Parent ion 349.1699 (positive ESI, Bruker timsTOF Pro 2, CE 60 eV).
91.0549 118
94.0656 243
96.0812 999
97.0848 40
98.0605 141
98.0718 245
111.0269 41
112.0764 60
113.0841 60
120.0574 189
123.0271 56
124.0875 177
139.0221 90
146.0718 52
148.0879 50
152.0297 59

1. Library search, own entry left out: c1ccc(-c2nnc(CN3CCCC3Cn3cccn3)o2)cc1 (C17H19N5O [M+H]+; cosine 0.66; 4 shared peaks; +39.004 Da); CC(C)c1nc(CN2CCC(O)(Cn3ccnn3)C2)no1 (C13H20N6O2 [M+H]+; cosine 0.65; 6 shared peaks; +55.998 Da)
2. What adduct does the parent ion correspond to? [M+H]+
3. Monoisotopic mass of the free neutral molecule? 348.1620
4. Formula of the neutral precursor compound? C17H24N4O2S
5. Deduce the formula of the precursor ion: C17H25N4O2S+
6. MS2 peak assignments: 139.0221 C7H7OS+; 124.0875 C6H10N3+; 112.0764 C6H10NO+; 98.0718 C4H8N3+; 98.0605 C5H8NO+; 96.0812 C6H10N+; 94.0656 C6H8N+; 91.0549 C7H7+
7. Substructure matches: alcohol, tertiary amine, thioether, benzene ring, pyrrolidine
8. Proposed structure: C(CN1CC(O)CC1c1n[nH]c(CC)n1)Oc1ccc(SC)cc1
